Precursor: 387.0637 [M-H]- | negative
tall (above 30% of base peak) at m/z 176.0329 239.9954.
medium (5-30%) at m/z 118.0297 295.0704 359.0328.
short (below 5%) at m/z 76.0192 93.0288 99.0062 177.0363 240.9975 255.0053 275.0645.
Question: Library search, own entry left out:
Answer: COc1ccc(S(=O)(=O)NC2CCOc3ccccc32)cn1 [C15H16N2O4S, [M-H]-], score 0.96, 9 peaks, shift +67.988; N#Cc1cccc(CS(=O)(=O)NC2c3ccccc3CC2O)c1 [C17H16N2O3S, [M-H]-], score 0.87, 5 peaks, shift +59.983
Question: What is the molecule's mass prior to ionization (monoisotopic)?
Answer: 388.0705
Question: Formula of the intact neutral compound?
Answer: C16H15F3N2O4S
Question: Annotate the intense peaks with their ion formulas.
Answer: 359.0328 C14H10F3N2O4S-; 239.9954 C7H5F3NO3S-; 176.0329 C7H5F3NO-; 118.0297 C7H4NO-; 99.0062 C2H2F3O-
Question: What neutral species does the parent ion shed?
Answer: C2H4 (ethylene) to 359.0328
Question: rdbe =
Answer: 9
Question: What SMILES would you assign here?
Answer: O=S(=O)(NC1CCOc2ccccc21)c1ccc(OCC(F)(F)F)nc1
Question: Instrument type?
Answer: Bruker timsTOF Pro 2
Question: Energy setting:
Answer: 40 eV
Question: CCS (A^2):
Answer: 184.6
